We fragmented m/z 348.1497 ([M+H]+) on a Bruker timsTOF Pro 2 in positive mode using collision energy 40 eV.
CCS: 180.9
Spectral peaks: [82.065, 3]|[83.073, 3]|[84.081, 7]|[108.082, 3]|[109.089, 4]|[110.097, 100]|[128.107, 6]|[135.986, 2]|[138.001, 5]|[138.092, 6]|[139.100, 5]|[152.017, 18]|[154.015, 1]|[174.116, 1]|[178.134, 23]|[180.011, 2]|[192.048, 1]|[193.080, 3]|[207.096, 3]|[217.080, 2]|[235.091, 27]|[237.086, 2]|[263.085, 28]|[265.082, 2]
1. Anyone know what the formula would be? C16H21N5O2S
2. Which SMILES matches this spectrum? CC(C(=O)Nc1sccc1C(N)=O)N1CCCC1Cn1cccn1
